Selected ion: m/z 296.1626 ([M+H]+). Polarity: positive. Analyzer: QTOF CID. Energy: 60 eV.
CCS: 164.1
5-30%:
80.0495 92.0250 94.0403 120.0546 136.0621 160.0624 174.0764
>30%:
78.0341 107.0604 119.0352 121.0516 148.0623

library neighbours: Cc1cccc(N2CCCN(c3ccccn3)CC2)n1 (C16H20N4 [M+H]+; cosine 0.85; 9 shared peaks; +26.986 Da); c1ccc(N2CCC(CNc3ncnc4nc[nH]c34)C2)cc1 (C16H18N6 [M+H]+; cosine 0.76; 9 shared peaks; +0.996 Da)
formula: C15H17N7
fragments: 148.0623 C6H6N5+; 121.0516 C5H5N4+; 119.0352 C5H3N4+; 107.0604 C6H7N2+; 78.0341 C5H4N+
diagnostic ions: 136.0621 = protonated adenine
name: N-{[1-(7H-purin-6-yl)pyrrolidin-3-yl]methyl}pyridin-2-amine
smiles: c1ccc(NCC2CCN(c3ncnc4nc[nH]c34)C2)nc1
